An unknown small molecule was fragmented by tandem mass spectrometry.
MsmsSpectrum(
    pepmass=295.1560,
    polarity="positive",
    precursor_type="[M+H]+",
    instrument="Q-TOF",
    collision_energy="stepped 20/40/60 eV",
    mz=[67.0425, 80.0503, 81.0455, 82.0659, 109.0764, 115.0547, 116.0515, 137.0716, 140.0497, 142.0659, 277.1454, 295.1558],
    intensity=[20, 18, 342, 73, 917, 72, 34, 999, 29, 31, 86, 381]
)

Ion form [M+H]+; neutral M computed as 295.1560 - 1.0073 = 294.1487.
How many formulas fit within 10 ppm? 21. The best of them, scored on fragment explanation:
C14H19FN4O2 -1.6 ppm, 99%
C17H18N4O +2.3 ppm, 99%
C15H23N2O2P -3.4 ppm, 98%
C16H23ClN2O -4.0 ppm, 96%
Fragment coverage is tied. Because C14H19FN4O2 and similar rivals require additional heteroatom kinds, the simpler C17H18N4O is chosen (+2.3 ppm; RDBE 11).
Major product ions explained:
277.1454 C17H17N4+, loss of water (H2O)
137.0716 C7H9N2O+, loss of C10H10N2
116.0515 C8H6N+, loss of C9H13N3O
115.0547 C9H7+, loss of C8H12N4O
109.0764 C6H9N2+, loss of C11H10N2O
82.0659 C5H8N+, loss of C12H11N3O
81.0455 C4H5N2+, loss of C13H14N2O
Explained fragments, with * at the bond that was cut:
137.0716 *C(=O)C(C)Cc1cnc[nH]1
115.0547 *c1cccc(C2(*)CC2)c1
109.0764 *C(C)Cc1cnc[nH]1
81.0455 *Cc1cnc[nH]1
This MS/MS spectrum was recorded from CC(Cc1cnc[nH]1)C(=O)NC1(c2cccc(C#N)c2)CC1, which has the formula C17H18N4O.
